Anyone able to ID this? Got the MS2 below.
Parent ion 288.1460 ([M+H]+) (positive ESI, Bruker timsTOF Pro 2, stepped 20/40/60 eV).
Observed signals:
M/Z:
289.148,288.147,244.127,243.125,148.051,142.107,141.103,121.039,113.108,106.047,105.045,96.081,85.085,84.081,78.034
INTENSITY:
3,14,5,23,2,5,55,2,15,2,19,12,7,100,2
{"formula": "C14H17N5O2", "smiles": "n1cccc(-c2noc(CN3CCCCC3C(N)=O)n2)c1"}
